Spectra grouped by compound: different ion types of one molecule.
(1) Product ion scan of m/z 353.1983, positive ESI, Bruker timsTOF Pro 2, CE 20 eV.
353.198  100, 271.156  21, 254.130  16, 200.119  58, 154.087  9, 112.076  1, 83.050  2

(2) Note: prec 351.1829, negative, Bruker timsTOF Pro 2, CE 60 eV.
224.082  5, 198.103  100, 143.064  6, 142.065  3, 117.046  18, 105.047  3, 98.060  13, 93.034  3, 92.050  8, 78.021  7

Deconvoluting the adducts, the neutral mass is 352.1910 from 353.1983 as [M+H]+; 352.1902 from 351.1829 as [M-H]-.
formula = C20H24N4O2
fragments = from the [M+H]+ precursor, 271.156 C15H19N4O+, 254.130 C15H16N3O+, 200.119 C12H14N3+, 154.087 C8H12NO2+
smiles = CC1CC1C(=O)NCCC(=O)Nc1c2c(nn1-c1ccccc1)CCC2
name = 3-[(2-methylcyclopropyl)formamido]-N-{2-phenyl-2H,4H,5H,6H-cyclopenta[c]pyrazol-3-yl}propanamide
